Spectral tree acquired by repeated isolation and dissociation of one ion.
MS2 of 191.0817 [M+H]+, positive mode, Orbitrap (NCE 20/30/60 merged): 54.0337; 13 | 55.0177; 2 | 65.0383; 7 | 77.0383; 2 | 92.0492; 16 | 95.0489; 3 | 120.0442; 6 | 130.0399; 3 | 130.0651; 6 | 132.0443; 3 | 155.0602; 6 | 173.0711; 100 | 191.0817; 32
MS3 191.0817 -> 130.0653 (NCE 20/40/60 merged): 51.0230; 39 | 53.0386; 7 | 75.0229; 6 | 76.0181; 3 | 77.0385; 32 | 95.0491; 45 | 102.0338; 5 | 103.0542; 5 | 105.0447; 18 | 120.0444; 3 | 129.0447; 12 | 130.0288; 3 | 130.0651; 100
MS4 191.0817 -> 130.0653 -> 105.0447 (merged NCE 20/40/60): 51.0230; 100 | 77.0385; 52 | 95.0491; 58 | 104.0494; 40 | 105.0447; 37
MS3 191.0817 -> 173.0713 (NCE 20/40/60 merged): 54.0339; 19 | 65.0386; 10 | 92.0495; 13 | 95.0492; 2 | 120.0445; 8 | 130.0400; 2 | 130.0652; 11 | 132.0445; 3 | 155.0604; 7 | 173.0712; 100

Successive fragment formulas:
C10H11N2O2+ -(CH3NO2)-> C9H8N+
C10H11N2O2+ -(H2O)-> C10H9N2O+
Which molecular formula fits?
C10H10N2O2
Compound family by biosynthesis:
Alkaloids > Anthranilic acid alkaloids
Putative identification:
Chrysogine
Identify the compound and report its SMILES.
CC(O)c1nc(=O)c2ccccc2[nH]1
Where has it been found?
Penicillium chrysogenum, Gibberella pulicaris and others
